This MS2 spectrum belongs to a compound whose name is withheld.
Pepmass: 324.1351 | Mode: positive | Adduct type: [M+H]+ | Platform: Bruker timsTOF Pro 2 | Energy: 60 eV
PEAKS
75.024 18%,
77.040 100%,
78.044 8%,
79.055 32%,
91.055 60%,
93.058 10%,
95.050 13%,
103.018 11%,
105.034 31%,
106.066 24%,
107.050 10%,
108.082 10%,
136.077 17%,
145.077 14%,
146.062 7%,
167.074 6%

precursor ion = C18H18N3O3+
fragments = 145.077 C9H9N2+; 136.077 C8H10NO+; 106.066 C7H8N+; 105.034 C7H5O+; 91.055 C7H7+; 79.055 C6H7+; 77.040 C6H5+; 75.024 C6H3+
diagnostic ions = 105.034 = benzoyl, 77.040 = phenyl
formula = C18H17N3O3
rdbe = 12
groups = amide, benzene ring
smiles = CNC(=O)c1cccc(OCc2nc(-c3cccc(C)c3)no2)c1
